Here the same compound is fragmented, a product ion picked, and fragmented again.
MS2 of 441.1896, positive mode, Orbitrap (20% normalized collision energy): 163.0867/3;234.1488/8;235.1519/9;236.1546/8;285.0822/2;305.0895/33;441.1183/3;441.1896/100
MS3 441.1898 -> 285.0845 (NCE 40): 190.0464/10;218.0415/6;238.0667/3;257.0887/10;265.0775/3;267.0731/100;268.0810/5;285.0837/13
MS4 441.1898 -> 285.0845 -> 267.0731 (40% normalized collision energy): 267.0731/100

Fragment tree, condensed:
C24H24F3N4O+ -(C8H13FN2)-> C16H11F2N2O+ -(H2O)-> C16H9F2N2+
What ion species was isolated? [M+H]+
Elemental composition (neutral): C24H23F3N4O
Translate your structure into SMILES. CC(C)c1ccc(NC(=O)c2c(-c3cc(F)ccc3F)ccnc2N2CCC(F)C2)cn1
Proposed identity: Nav1.1 activator 1
